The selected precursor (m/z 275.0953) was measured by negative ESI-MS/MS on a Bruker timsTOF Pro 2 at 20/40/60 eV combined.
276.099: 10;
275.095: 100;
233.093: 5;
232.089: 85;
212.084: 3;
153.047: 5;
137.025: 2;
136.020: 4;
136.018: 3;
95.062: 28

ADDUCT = [M-H]-
NEUTRAL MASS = 276.1023
FORMULA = C13H13FN4O2
SMILES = O=C(Nc1ccc(F)c(C(N)=O)c1)c1cnn(C)c1C
